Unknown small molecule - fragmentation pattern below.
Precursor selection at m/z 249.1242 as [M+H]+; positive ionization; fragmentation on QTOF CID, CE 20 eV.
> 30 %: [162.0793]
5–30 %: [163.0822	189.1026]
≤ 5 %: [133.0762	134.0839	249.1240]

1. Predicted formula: C13H16N2O3
2. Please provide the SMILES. COC(=O)C(C)Nc1ccc2c(c1)CC(=O)N2C
